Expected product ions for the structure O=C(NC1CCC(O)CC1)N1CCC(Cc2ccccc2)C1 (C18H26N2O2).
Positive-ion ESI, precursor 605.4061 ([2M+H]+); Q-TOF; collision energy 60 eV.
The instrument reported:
#mz,Int.
91.0561,129
117.0706,235
143.0857,189
145.0969,150
145.1015,817
162.1302,733
188.1102,569
205.1352,999
303.2055,971
